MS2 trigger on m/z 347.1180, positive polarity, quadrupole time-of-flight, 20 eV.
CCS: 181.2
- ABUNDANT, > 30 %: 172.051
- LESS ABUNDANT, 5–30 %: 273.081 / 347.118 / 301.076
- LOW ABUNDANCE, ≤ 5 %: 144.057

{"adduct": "[M+H]+", "formula": "C16H18N4O3S", "fragments": "301.076 C14H13N4O2S+; 273.081 C13H13N4OS+; 172.051 C9H6N3O+", "rdbe": "10", "smiles": "CCOC(=O)C1CSCCN1C(=O)c1cccc(-c2ncn[nH]2)c1", "name": "ethyl 4-[3-(1H-1,2,4-triazol-5-yl)benzoyl]thiomorpholine-3-carboxylate"}
